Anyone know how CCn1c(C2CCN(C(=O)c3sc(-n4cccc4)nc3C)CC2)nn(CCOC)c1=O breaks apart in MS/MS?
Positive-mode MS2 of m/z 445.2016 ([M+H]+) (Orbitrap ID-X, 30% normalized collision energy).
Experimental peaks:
# >30%
191.0276
# 5-30%
251.1505 281.1613
# <5%
163.0328
